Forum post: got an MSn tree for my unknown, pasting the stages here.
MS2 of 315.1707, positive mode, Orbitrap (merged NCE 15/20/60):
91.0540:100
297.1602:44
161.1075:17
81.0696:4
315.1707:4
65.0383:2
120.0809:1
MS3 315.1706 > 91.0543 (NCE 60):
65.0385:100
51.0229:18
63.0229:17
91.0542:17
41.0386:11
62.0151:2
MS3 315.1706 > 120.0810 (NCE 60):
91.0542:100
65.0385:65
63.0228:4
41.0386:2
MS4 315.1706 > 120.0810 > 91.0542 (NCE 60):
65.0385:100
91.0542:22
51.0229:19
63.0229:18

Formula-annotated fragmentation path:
C18H23N2O3+ -(C11H16N2O3)-> C7H7+
C18H23N2O3+ -(C10H13NO3)-> C8H10N+ -(CH3N)-> C7H7+
- Which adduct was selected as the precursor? [M+H]+
- Which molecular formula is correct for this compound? C18H22N2O3
- Predicted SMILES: N#CCCN(Cc1ccccc1)C(=O)C1CCCCC1C(=O)O
